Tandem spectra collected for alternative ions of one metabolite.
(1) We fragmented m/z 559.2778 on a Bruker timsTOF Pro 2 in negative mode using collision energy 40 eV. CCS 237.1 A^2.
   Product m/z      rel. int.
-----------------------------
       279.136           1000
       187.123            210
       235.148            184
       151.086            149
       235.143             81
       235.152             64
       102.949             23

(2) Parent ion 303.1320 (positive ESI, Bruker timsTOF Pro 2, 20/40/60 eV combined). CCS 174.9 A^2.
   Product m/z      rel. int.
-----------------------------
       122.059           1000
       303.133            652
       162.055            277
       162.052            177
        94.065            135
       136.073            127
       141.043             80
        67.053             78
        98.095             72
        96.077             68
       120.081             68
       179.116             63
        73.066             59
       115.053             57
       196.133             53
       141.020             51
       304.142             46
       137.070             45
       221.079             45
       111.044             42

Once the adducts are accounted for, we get 280.1425 from 559.2778 as [2M-H]-; 280.1428 from 303.1320 as [M+Na]+.
Give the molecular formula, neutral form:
C14H20N2O4
Propose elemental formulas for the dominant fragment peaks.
from the [M+Na]+ precursor, 162.055 C9H8NO2+, 162.052 C7H9NNaO2+, 136.073 C6H11NNaO+, 122.059 C7H8NO+, 94.065 C6H8N+
Resolved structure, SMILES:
Cc1ccc(C(=O)N(CC(=O)O)C2CCOCC2)n1C
